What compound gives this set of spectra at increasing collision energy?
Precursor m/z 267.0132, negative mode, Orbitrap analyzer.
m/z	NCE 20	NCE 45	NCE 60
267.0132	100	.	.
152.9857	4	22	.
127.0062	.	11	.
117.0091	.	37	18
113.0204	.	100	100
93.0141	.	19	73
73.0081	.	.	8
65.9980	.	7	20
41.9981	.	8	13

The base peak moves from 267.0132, C12H6ClF2N2O-, at the lowest energy to 113.0204, C6H3F2-, at the highest.
adduct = [M-H]-
fragments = 152.9857 C6H2ClN2O-, 127.0062 C5H4ClN2-, 117.0091 C6HN2O-, 113.0204 C6H3F2-, 93.0141 C6H2F-, 41.9981 CNO-
formula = C12H7ClF2N2O
smiles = c1(Cl)ccc(NC(=O)c2ccc(F)c(F)c2)cn1
